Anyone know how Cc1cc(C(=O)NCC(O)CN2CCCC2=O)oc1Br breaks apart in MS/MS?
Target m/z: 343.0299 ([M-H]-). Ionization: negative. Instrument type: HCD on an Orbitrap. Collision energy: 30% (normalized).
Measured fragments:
major, >30%: 41.9981 [CNO-] 78.9183 [Br-] 98.0243 [C4H4NO2-] 183.0769 [C8H11N2O3-]
moderate, 5-30%: 70.0293 [C3H4NO-] 84.0450 [C4H6NO-]
